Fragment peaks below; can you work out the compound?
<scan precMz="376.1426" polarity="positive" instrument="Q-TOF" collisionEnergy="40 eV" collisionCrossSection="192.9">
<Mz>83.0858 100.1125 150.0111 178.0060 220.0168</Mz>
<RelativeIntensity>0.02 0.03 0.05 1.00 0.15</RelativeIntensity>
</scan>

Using [M+H]+, the arithmetic 376.1426 - 1.0073 gives 375.1353 Da for M.
Neutral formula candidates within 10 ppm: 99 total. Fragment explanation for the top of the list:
C14H19F2N5O5 -0.3 ppm, 100%
C19H22ClN3O3 +0.9 ppm, 100%
C18H22N3O4P +1.4 ppm, 100%
C17H18FN5O4 +2.8 ppm, 100%
C17H21N5O3S -3.2 ppm, 100%
Tied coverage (C19H22ClN3O3 / C14H19F2N5O5). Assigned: C19H22ClN3O3 | +0.9 ppm | RDBE 10
Fragment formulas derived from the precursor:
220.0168 C11H7ClNO2+, loss of C8H16N2O
178.0060 C9H5ClNO+, loss of C10H18N2O2
150.0111 C8H5ClN+, loss of C11H18N2O3
Pieces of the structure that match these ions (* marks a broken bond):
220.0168 *C(=O)c1c(-c2ccccc2Cl)noc1C
178.0060 *c1onc(-c2ccccc2Cl)c1*
Record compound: 2-{[3-(2-chlorophenyl)-5-methyl-1,2-oxazol-4-yl]formamido}-N-cyclohexylacetamide [C19H22ClN3O3] Cc1onc(-c2ccccc2Cl)c1C(=O)NCC(=O)NC1CCCCC1
